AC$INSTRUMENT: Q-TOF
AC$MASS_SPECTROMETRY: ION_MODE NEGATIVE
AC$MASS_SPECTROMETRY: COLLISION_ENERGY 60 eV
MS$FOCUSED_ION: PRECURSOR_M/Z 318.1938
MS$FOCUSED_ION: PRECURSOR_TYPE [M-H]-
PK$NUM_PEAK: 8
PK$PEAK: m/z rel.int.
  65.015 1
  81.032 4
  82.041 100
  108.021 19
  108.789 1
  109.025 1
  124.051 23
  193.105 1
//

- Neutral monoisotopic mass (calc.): 319.2008
- Give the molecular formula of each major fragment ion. 124.051 C5H6N3O-, 108.021 C4H2N3O-, 82.041 C3H4N3-
- Deduce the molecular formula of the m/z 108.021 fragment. C4H2N3O-
- If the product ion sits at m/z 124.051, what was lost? C11H18N2O
- Best-fit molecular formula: C16H25N5O2
- Enter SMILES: CC(=O)Nc1ccn(C2CCN(C(=O)NC3CCCC3C)C2)n1
